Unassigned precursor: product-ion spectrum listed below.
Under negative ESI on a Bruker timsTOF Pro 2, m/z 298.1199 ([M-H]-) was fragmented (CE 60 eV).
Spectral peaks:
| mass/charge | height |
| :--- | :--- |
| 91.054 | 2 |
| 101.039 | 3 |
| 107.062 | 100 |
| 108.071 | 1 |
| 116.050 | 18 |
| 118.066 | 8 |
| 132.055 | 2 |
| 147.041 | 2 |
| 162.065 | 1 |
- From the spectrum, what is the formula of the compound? C16H17N3O3
- Best-matching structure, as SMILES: Cc1ncc(C(=O)NC(Cc2ccccc2)C(=O)O)c(C)n1
- Identify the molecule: (2R)-2-[(2,4-dimethylpyrimidin-5-yl)formamido]-3-phenylpropanoic acid
